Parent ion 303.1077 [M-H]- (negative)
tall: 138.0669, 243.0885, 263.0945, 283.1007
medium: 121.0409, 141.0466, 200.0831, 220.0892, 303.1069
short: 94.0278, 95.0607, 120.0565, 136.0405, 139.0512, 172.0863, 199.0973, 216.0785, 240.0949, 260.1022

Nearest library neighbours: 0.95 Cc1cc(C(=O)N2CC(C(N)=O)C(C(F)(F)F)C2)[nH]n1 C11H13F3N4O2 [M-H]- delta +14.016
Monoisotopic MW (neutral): 304.1147
Neutral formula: C12H15F3N4O2
Structure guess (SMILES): CCc1cc(C(=O)N2CC(C(N)=O)C(C(F)(F)F)C2)[nH]n1
Instrument: Bruker timsTOF Pro 2
Collision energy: 20 eV
CCS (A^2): 174.0
